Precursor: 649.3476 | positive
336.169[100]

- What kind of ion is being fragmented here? [2M+Na]+
- State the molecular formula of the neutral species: C18H23N3O2
- MS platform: Bruker timsTOF Pro 2
- CE: 40 eV
- CCS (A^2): 264.0
